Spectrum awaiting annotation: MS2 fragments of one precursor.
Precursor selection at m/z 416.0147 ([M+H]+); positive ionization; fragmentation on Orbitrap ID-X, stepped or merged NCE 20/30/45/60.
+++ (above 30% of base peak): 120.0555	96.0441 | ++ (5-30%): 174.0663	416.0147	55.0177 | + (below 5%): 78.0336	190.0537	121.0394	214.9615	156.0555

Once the [M+H]+ adduct is accounted for, M = 416.0147 - 1.0073 = 415.0074 Da.
Allowing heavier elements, C17H11BrFN5O2 fits at -1.4 ppm (RDBE 14).
Which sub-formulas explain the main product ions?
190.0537 C10H7FN2O+, loss of C7H5BrN3O
174.0663 C9H8N3O+, loss of C8H4BrFN2O
120.0555 C6H6N3+, loss of C11H6BrFN2O2
78.0336 C5H4N+, loss of C12H8BrFN4O2
Substructure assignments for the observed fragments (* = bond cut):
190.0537 *CCc1nc(-c2cc(*)ccc2F)no1
174.0663 *CCc1nc(-c2ccccn2)no1
78.0336 *c1ccccn1
The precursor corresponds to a C17H11BrFN5O2 species with structure c1ccc(-c2noc(CCc3nc(-c4cc(Br)ccc4F)no3)n2)nc1.
